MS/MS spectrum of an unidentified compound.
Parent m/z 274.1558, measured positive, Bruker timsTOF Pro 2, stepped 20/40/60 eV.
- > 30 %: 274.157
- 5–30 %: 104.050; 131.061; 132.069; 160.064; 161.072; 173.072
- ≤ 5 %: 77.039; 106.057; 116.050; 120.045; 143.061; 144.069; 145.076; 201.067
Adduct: [M+H]+
Fragments: 173.072 C10H9N2O+; 161.072 C9H9N2O+; 160.064 C9H8N2O+; 132.069 C8H8N2+; 131.061 C8H7N2+
Formula: C15H19N3O2
Groups: amide, benzene ring, imidazole
Name: N,N-diethyl-2-[3-(1H-imidazol-1-yl)phenoxy]acetamide
Smiles: CCN(CC)C(=O)COc1cccc(-n2ccnc2)c1
